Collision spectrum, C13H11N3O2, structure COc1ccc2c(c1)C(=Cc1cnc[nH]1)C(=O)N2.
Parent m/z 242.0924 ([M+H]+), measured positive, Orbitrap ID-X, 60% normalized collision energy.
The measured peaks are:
> 199.0743 / 100
> 171.0792 / 81 "C10H9N3+"
> 226.0616 / 39 "C12H8N3O2+"
> 170.0715 / 27 "C10H8N3+"
> 227.0695 / 27 "C12H9N3O2+"
> 185.0711 / 27 "C11H9N2O+"
> 158.0600 / 12 "C10H8NO+"
> 144.0681 / 12
> 172.0633 / 11
> 119.0603 / 7
> 198.0665 / 7 "C11H8N3O+"
> 200.0583 / 5
